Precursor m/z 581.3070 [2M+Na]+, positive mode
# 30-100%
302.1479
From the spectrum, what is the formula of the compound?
C14H21N3O3
Which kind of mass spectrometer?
Bruker timsTOF Pro 2
CE:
20 eV
CCS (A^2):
240.6
